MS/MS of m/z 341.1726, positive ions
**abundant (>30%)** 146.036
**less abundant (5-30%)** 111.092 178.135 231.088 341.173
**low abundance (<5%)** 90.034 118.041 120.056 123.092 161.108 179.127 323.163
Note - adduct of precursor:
[M+H]+
What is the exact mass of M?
340.1648
Which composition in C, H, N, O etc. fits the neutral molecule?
C17H20N6O2
Key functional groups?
amide; pyrazole
Write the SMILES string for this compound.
Cc1nn(C)c(C)c1C1OCCC1NC(=O)c1cnn2ncccc12
Instrument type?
Bruker timsTOF Pro 2
CE:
stepped 20/40/60 eV
Collision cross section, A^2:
183.0
